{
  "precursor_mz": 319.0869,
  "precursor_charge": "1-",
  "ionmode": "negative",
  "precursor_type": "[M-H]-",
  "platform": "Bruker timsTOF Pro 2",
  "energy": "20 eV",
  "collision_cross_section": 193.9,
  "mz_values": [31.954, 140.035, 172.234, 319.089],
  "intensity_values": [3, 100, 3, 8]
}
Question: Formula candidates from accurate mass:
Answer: C14H16N4O3S (-0.4 ppm), C8H19Cl2FN6O2 (+3.5 ppm), C11H23ClFO5P (-4.3 ppm), C10H22ClFN2O4S (-9.7 ppm); 73 CHNOPSFCl formulas within 10 ppm
Question: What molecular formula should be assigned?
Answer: C14H16N4O3S
Question: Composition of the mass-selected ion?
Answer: C14H15N4O3S-
Question: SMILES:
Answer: O=C(Nc1ccnn1Cc1cccs1)NC1CC(C(=O)O)C1
